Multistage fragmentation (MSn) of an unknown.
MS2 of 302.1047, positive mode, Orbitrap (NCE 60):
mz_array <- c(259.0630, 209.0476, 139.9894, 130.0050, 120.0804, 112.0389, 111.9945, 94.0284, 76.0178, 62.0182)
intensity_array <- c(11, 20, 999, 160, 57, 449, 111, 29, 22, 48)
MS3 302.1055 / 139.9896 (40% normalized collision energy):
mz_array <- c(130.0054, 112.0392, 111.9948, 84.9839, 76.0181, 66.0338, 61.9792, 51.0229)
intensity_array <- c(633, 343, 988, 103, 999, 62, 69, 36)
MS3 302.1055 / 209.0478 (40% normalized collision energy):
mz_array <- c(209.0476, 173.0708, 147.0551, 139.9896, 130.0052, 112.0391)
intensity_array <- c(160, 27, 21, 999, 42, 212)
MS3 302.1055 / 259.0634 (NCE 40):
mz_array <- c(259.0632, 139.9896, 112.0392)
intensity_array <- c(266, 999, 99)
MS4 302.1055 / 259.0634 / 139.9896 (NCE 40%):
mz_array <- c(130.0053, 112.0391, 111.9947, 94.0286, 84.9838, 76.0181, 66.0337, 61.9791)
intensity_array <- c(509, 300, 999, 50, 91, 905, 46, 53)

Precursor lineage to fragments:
C16H17ClN3O+, minus C10H14N2 gives C6H3ClNO+
C16H17ClN3O+, minus C6H7N gives C10H10ClN2O+
C16H17ClN3O+, minus C2H5N gives C14H12ClN2O+, minus C8H9N gives C6H3ClNO+
Question: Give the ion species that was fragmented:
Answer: [M+H]+
Question: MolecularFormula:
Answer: C16H16ClN3O
Question: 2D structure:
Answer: O=C(c1cccnc1Cl)N1CCN(c2ccccc2)CC1
Question: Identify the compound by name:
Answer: 1-(2-CHLORONICOTINOYL)-4-PHENYLPIPERAZINE
